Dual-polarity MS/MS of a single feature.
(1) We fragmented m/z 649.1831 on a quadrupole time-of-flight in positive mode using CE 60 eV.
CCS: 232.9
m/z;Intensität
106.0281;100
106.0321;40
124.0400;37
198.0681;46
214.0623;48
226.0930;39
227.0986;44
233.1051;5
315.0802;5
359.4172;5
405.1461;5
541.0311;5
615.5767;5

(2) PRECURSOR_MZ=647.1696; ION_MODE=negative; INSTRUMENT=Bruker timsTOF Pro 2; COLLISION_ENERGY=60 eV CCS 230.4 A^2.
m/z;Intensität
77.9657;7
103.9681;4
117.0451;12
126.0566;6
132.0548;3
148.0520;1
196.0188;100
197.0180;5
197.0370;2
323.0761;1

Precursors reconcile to 324.0879 from 649.1831 as [2M+H]+, 324.0884 from 647.1696 as [2M-H]-.
Q: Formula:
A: C13H16N4O4S
Q: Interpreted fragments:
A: from the [2M-H]- precursor, 196.0188 C7H6N3O2S-; 132.0548 C7H6N3-; 126.0566 C6H8NO2-; 117.0451 C7H5N2-; 77.9657 NO2S-
Q: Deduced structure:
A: NS(=O)(=O)c1nc(C(=O)NCC(O)C2CC2)n2ccccc12
